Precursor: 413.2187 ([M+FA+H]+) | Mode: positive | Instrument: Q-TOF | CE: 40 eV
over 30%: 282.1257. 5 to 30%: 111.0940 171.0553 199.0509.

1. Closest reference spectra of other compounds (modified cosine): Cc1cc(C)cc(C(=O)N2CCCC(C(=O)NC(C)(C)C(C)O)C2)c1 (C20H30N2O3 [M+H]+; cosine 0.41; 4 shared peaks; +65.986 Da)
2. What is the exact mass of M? 366.2056
3. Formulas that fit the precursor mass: C21H26N4O2 (+1.0 ppm), C17H22N10 (+8.3 ppm), C21H31FO2S (+8.4 ppm), C18H27F5N2 (-9.5 ppm); 41 CHNOPSFCl formulas within 10 ppm
4. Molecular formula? C21H26N4O2
5. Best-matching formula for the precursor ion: C22H29N4O4+
6. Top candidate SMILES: O=C(c1cccc(Oc2cnccn2)c1)N1CCCC1CN1CCCCC1
